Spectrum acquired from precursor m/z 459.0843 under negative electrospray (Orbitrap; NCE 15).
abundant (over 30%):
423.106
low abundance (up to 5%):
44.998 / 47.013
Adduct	[M+Cl]-
Candidate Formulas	C22H15F3N4O2 (+0.4 ppm), C17H21FN6O2S2 (-0.6 ppm), C13H26FO12P (+0.7 ppm); 124 CHNOPSFCl formulas within 5 ppm
Formula	C22H15F3N4O2
Precursor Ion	C22H15ClF3N4O2-
Smiles	Nc1nccc(Oc2ccc3c(C(=O)Nc4cccc(C(F)(F)F)c4)cccc3c2)n1
